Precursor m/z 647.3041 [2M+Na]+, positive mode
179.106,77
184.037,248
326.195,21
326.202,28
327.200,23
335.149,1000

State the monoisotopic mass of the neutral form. 312.1586
Which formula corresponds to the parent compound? C17H20N4O2
What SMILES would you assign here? O=C(c1ccc(C2CC2)nc1O)N1CCCC(c2ccn[nH]2)C1
Instrument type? Bruker timsTOF Pro 2
CE: stepped 20/40/60 eV
Collision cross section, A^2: 241.9
